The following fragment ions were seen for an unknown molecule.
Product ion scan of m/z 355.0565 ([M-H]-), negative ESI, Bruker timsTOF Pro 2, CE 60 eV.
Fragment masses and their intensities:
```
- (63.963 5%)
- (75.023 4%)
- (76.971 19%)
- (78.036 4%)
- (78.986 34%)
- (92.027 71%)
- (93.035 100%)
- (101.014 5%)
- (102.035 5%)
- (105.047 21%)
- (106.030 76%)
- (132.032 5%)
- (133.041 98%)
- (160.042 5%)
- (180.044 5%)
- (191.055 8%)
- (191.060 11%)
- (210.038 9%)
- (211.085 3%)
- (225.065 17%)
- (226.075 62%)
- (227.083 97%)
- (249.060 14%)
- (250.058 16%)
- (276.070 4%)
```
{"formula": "C15H14F2N2O4S", "smiles": "CS(=O)(=O)Nc1ccc(NC(=O)c2cccc(OC(F)F)c2)cc1"}
